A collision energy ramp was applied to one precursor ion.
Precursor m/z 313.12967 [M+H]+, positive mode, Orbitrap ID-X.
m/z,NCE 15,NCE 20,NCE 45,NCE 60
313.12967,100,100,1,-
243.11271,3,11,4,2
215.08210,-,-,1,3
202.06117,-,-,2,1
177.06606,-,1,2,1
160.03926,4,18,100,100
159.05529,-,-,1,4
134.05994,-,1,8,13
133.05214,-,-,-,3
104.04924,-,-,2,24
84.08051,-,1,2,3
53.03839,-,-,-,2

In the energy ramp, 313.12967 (C16H17N4O3+) starts as the base peak and 160.03926 (C9H6NO2+) ends as it.
Annotated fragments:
243.11271 C14H15N2O2+, 160.03926 C9H6NO2+, 134.05994 C8H8NO+, 104.04924 C7H6N+
Neutral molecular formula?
C16H16N4O3
Inferred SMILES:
Cc1ccc2oc(C(=O)N3CCCCC3c3ncon3)cc2n1
